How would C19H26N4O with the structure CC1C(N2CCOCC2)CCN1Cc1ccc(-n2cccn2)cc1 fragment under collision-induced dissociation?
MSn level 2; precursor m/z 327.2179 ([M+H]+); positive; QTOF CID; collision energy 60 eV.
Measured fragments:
77.039 12
89.039 7
90.047 16
103.055 37
106.066 3
117.058 4
127.055 23
128.062 47
130.066 63
142.053 6
156.068 4
157.077 100
